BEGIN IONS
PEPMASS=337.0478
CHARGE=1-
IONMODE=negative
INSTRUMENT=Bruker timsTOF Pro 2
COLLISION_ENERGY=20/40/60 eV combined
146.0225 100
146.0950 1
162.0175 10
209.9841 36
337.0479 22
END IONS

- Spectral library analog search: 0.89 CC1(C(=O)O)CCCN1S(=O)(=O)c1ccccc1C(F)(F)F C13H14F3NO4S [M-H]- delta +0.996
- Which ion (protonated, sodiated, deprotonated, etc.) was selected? [M-H]-
- Formulas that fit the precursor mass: C12H13F3N2O4S (+0.8 ppm), C8H12F2N8OS2 (+2.1 ppm), C10H20Cl2O8 (+4.6 ppm), C13H14F4N2S2 (+4.8 ppm), C12H16F2N2O3S2 (-5.8 ppm); 124 CHNOPSFCl formulas within 10 ppm
- MolecularFormula: C12H13F3N2O4S
- Key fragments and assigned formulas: 209.9841 C6H3F3NO2S-, 146.0225 C6H3F3N-
- Deduced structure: O=C(O)C1CCCCN1S(=O)(=O)c1cccnc1C(F)(F)F
